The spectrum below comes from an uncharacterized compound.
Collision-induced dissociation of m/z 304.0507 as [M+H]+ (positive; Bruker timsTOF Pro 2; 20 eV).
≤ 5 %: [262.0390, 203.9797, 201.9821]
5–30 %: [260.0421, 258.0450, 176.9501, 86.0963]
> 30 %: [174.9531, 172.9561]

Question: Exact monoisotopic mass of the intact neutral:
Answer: 303.0429
Question: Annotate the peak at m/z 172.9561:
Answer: C7H3Cl2O+
Question: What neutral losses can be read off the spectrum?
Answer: CH2O2 (formic acid (or H2O + CO)) to 258.0450
Question: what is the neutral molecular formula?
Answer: C13H15Cl2NO3
Question: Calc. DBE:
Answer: 6
Question: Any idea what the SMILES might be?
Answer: CC(C)CC(NC(=O)c1ccc(Cl)cc1Cl)C(=O)O
